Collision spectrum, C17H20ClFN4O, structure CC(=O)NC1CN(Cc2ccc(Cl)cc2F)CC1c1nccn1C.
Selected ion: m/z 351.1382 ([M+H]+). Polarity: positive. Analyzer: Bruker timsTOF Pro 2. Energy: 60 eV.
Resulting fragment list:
106.053;75 C6H6N2+|107.030;76 C7H4F+|108.037;43 C7H5F+|109.077;58|119.061;37|120.069;50|121.077;589|124.088;56|143.006;999 C7H5ClF+|148.087;48 C8H10N3+
CCS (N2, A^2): 178.9
